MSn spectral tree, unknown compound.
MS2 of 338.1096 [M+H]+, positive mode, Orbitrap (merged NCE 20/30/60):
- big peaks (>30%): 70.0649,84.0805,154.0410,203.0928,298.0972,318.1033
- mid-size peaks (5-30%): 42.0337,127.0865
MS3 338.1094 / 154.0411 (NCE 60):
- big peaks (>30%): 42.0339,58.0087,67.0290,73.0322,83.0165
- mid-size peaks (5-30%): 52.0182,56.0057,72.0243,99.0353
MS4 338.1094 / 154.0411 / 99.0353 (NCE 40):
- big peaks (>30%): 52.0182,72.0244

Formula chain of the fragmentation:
C11H18F2N5O3S+, minus C5H13FN2O2S gives C6H5FN3O+, minus C2HNO gives C4H4FN2+
Which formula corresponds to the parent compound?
C11H17F2N5O3S
Suggested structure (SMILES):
CNS(=O)(=O)C1CCN(C(=O)Nc2cnn(C)c2C(F)F)C1
